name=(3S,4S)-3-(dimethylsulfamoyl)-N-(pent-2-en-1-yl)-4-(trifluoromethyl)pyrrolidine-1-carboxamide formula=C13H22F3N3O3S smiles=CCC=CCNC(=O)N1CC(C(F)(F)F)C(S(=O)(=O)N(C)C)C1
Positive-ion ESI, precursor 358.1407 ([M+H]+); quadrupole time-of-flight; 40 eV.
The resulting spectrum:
abundant: 138.053; 202.015 | less abundant: 98.040; 166.084; 209.090; 247.073 | low abundance: 91.036; 118.047
